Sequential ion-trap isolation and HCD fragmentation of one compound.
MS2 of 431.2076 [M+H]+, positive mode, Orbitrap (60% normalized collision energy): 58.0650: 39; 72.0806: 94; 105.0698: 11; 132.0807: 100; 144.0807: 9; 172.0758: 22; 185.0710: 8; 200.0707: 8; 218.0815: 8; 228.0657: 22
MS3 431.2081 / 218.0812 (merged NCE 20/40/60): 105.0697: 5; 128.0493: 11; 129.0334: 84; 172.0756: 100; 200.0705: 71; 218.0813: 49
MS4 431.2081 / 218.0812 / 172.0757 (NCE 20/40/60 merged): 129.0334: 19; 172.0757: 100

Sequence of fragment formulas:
C25H27N4O3+, minus C13H15N3 gives C12H12NO3+, minus CH2O2 gives C11H10NO+
1. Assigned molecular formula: C25H26N4O3
2. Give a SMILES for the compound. Cc1c(C(O)=C2C(=O)C(=O)N(CCN(C)C)C2c2ccccc2)cnn1-c1ccccc1
